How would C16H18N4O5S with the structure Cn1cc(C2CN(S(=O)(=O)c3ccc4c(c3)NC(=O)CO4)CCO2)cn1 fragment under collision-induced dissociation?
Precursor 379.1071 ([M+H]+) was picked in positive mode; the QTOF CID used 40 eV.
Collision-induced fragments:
136.087 : 100 = C7H10N3+; 148.040 : 91 = C8H6NO2+; 167.106 : 60; 164.036 : 20; 109.076 : 18 = C6H9N2+; 212.003 : 17 = C8H6NO4S+; 107.061 : 15 = C6H7N2+; 95.061 : 14 = C5H7N2+; 92.050 : 10 = C6H6N+; 123.092 : 9 = C7H11N2+; 105.044 : 7 = C6H5N2+
